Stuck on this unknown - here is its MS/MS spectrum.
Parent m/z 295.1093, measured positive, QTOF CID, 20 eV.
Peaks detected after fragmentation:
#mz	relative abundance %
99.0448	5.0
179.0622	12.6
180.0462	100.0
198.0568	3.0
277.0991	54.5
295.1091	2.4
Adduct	[M+H]+
Formula	C14H15FN2O4
Smiles	C1(CNC(=O)c2ccc(F)c(NC(C)=O)c2)(C(=O)O)CC1
